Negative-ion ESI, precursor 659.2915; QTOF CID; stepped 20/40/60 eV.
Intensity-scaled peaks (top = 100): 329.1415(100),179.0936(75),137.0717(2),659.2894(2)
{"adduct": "[2M-H]-", "formula": "C17H19FN4O2", "rdbe": "10", "name": "1-[3-(2-amino-6-hydroxypyrimidin-4-yl)pyrrolidin-1-yl]-2-(2-fluoro-5-methylphenyl)ethan-1-one", "smiles": "Fc1ccc(C)cc1CC(=O)N1CCC(c2cc(O)nc(N)n2)C1"}
